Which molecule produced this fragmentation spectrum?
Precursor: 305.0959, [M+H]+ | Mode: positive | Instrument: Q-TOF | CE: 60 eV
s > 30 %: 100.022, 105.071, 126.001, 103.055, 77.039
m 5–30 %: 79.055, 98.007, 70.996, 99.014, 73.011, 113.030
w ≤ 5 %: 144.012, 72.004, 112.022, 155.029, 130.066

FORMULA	C15H16N2O3S
NAME	2-[1-(4-methyl-1,3-thiazol-5-yl)-N-(2-phenylethyl)formamido]acetic acid
SMILES	Cc1ncsc1C(=O)N(CCc1ccccc1)CC(=O)O
